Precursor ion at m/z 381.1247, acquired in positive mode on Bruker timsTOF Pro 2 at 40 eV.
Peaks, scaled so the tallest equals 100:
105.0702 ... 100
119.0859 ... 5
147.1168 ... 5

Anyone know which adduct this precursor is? [M+Na]+
Which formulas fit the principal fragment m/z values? 147.1168 C11H15+; 105.0702 C8H9+
Provide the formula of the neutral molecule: C19H22N2O3S
DBE: 10
Functional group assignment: sulfonamide, benzene ring
Write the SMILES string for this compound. Cc1ccccc1C(NS(=O)(=O)Cc1noc2ccccc12)C(C)C
